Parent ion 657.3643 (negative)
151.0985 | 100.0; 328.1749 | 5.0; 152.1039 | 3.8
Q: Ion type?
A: [2M-H]-
Q: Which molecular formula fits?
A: C17H23N5O2
Q: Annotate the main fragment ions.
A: 151.0985 C7H11N4-
Q: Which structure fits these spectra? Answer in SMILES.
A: O=C(NCc1ccccc1OCC)N1CCC(c2nnc[nH]2)CC1
Q: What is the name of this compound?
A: N-[(2-ethoxyphenyl)methyl]-4-(4H-1,2,4-triazol-3-yl)piperidine-1-carboxamide
Q: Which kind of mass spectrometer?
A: Bruker timsTOF Pro 2
Q: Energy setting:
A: 20/40/60 eV combined
Q: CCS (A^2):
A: 245.4
